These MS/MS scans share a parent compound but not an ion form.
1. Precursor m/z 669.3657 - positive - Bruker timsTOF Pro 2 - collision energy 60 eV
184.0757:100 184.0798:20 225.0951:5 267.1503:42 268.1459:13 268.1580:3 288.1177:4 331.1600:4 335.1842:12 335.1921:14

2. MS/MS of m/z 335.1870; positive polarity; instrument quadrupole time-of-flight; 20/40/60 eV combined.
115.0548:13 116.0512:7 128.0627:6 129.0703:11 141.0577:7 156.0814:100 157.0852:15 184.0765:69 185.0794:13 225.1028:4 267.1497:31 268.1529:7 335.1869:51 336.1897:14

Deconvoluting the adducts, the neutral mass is 334.1792 from 669.3657 as [2M+H]+; 334.1797 from 335.1870 as [M+H]+.
Question: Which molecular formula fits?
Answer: C20H22N4O
Question: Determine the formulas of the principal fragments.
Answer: from the [M+H]+ precursor, 267.1497 C17H19N2O+; 184.0765 C12H10NO+; 156.0814 C11H10N+; 141.0577 C10H7N+; 116.0512 C8H6N+
Question: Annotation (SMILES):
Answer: Cc1ccc2nc(C)cc(C(=O)N3CCCC(n4ccnc4)C3)c2c1
Question: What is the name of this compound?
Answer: 4-[3-(1H-imidazol-1-yl)piperidine-1-carbonyl]-2,6-dimethylquinoline
